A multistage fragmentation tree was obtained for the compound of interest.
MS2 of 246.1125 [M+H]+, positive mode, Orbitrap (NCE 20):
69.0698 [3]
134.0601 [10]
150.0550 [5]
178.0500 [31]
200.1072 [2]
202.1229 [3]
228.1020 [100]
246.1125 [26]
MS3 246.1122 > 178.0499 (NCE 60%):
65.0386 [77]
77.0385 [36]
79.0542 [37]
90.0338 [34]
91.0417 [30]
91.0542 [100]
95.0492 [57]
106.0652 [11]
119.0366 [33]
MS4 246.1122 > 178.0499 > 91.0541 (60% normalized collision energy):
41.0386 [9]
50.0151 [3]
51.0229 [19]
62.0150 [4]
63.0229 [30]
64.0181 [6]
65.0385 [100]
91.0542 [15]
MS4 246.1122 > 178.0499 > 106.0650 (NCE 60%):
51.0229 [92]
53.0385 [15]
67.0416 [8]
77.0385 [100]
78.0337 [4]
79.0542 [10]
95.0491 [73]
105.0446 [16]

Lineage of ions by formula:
C14H16NO3+ -(C5H8)-> C9H8NO3+ -(C2HNO3)-> C7H7+
C14H16NO3+ -(C5H8)-> C9H8NO3+ -(C2O3)-> C7H8N+
- Elemental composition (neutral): C14H15NO3
- Which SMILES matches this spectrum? Cc1ccc(NC(=O)C2CC=CC2)cc1C(=O)O
